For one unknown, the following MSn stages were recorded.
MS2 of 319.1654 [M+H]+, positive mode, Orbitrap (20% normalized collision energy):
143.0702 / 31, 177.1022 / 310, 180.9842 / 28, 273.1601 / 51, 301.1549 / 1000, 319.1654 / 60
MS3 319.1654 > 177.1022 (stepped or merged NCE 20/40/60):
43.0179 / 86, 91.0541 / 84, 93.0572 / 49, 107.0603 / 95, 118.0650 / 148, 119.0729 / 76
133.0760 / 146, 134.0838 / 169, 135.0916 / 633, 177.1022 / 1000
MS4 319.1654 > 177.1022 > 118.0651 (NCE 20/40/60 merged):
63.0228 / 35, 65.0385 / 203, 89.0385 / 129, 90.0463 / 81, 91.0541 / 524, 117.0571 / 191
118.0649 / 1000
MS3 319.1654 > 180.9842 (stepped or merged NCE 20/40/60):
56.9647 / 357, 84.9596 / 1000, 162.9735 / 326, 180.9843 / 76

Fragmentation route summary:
C17H23N2O4+ -(C7H10O3)-> C10H13N2O+ -(C2H5NO)-> C8H8N+
Formula: C17H22N2O4
Class: Organoheterocyclic compounds / Indoles and derivatives
Smiles: C(=O)(CC(C)(C)CC(=O)O)Nc1ccc2c(c1)CCN2C(C)=O
